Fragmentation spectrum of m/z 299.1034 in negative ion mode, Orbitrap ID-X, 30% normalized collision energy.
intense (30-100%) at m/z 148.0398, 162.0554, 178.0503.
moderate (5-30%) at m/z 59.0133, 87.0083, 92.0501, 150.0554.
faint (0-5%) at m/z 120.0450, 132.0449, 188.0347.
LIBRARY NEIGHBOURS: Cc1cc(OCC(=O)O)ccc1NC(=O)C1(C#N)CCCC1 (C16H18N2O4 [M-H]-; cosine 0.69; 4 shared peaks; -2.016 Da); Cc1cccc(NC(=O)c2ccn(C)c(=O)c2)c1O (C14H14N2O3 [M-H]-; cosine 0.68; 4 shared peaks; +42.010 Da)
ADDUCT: [M-H]-
NEUTRAL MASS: 300.1110
FORMULA: C16H16N2O4
FRAGMENTS: 178.0503 C9H8NO3-; 162.0554 C9H8NO2-; 150.0554 C8H8NO2-; 148.0398 C8H6NO2-; 132.0449 C8H6NO-; 92.0501 C6H6N-; 87.0083 C3H3O3-; 59.0133 C2H3O2-
CLASS: Benzenoids / Benzene and substituted derivatives
GROUPS: amide; alcohol; benzene ring
SMILES: O=C(Nc1ccccc1)C(O)C(O)C(=O)Nc1ccccc1
